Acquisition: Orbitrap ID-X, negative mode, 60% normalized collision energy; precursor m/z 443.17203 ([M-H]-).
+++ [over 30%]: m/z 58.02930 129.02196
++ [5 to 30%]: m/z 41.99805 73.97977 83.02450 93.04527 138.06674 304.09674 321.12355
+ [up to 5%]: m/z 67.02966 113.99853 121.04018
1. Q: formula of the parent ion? C20H24ClN8O2-
2. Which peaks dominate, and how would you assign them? 321.12355 C14H18ClN6O-; 304.09674 C14H15ClN5O-; 138.06674 C6H8N3O-; 129.02196 C5H6ClN2-; 121.04018 C6H5N2O-; 93.04527 C5H5N2-; 58.02930 C2H4NO-; 41.99805 CNO-
3. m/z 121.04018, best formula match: C6H5N2O-
4. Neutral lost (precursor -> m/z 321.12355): C6H6N2O
5. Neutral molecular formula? C20H25ClN8O2
6. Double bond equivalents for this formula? 12
7. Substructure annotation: amide, pyrrolidine, pyrazole, aryl chloride
8. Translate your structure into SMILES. CCc1n[nH]c(C(=O)N2CC(NC(=O)CCc3cn[nH]c3)C(c3cnn(C)c3)C2)c1Cl
